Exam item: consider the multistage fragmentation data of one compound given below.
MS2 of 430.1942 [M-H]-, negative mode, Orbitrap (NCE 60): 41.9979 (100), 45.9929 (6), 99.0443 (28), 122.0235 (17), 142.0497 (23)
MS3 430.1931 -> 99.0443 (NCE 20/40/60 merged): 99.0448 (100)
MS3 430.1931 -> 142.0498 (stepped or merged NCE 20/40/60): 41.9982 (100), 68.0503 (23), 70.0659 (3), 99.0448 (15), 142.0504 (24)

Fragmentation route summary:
C23H26F2N3O3- -(C18H19F2N3O)-> C5H7O2-
C23H26F2N3O3- -(C17H18F2N2)-> C6H8NO3-
1. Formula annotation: C23H27F2N3O3
2. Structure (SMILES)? CC(C)C(NC(=O)N1CCN(C(c2ccc(F)cc2)c2ccc(F)cc2)CC1)C(=O)O
